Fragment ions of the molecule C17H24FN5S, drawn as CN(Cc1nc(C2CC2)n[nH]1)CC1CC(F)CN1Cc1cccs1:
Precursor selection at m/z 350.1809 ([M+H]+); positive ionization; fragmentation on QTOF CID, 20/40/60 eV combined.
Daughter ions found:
[97.011,100] (C5H5S+), [198.075,66] (C10H13FNS+), [241.118,2] (C12H18FN2S+), [350.182,20] (C17H25FN5S+)
Ion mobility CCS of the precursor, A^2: 176.1
